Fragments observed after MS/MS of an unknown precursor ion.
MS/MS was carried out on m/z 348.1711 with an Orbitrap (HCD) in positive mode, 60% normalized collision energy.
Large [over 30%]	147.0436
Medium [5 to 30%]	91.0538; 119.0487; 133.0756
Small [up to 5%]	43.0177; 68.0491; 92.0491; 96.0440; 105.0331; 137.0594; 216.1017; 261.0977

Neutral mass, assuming [M+H]+: 348.1711 - 1.0073 = 347.1638 Da.
Formula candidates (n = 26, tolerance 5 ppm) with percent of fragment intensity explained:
C13H23ClFN7O +0.5 ppm, 99%
C21H21N3O2 +1.3 ppm, 99%
C18H22FN3O3 -2.0 ppm, 99%
C11H19F2N9O2 +2.4 ppm, 99%
Tied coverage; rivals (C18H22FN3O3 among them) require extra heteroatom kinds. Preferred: C21H21N3O2, +1.3 ppm, RDBE 13.
Key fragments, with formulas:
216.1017 C13H14NO2+, loss of C8H8N2
147.0436 C9H7O2+, loss of C12H15N3
133.0756 C8H9N2+, loss of C13H13NO2
119.0487 C8H7O+, loss of C13H15N3O
91.0538 C7H7+, loss of C14H15N3O2
The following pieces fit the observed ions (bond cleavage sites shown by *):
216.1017 *C1CCN(C(=O)c2ccc(C(C)=O)cc2)C1
147.0436 *C(=O)c1ccc(C(C)=O)cc1
133.0756 *n1c(C)nc2ccccc21
119.0487 *c1ccc(C(C)=O)cc1
So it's c1cc(C(=O)N2CCC(n3c(C)nc4ccccc43)C2)ccc1C(C)=O, which fits C21H21N3O2.
